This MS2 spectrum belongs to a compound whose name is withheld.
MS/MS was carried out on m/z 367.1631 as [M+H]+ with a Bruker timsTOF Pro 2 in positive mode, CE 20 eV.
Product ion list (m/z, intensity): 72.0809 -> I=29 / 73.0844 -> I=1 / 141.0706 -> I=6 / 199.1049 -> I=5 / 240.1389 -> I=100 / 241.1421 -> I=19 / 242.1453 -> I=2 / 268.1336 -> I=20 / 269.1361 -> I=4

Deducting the [M+H]+ adduct from the precursor gives 367.1631 - 1.0073 = 366.1558 Da.
Elemental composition C19H21F3N2O2 (+0.8 ppm, RDBE 9), picked from 80 formulas within 10 ppm.
Diagnostic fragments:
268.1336 C17H18NO2+, loss of C2H4F3N
199.1049 C7H14F3N2O+, loss of C12H8O
72.0809 C4H10N+, loss of C15H12F3NO2; valine immonium
Record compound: 3-methyl-2-[2-(naphthalen-1-yl)acetamido]-N-(2,2,2-trifluoroethyl)butanamide [C19H21F3N2O2] CC(C)C(NC(=O)Cc1cccc2ccccc12)C(=O)NCC(F)(F)F
